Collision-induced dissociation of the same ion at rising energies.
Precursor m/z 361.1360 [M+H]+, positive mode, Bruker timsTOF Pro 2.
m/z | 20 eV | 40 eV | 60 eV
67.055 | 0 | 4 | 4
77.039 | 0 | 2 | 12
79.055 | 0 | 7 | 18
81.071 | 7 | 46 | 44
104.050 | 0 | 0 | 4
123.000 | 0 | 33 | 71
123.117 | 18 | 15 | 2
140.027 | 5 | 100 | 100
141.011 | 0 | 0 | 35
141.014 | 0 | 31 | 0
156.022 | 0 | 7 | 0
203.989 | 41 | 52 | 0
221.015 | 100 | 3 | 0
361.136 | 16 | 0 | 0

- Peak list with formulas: 203.989 C7H7ClNO2S+; 140.027 C7H7ClN+; 123.117 C9H15+; 123.000 C7H4Cl+; 81.071 C6H9+; 79.055 C6H7+; 77.039 C6H5+
- Formula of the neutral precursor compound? C16H25ClN2O3S
- Structure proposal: CC(CO)(NCc1ccc(S(N)(=O)=O)c(Cl)c1)C1CCCCC1
